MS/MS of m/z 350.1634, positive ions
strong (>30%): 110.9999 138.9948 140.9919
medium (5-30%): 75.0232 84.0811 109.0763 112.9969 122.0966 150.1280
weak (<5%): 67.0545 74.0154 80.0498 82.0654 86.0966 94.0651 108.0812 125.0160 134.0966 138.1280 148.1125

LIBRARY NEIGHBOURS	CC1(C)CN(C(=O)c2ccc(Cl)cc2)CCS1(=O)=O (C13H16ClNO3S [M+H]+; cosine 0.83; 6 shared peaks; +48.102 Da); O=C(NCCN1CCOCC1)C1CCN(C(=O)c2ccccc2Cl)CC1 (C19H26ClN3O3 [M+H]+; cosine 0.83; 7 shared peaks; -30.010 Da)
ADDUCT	[M+H]+
NEUTRAL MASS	349.1557
FORMULA	C18H24ClN3O2
FRAGMENTS	150.1280 C10H16N+; 138.9948 C7H4ClO+; 122.0966 C8H12N+; 110.9999 C6H4Cl+; 109.0763 C6H9N2+; 86.0966 C5H12N+; 84.0811 C5H10N+; 75.0232 C6H3+
SMILES	C1CC(C(N)=O)(N2CCCCC2)CCN1C(=O)c1ccccc1Cl
INSTRUMENT	Bruker timsTOF Pro 2
COLLISION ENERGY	60 eV
CCS	180.3
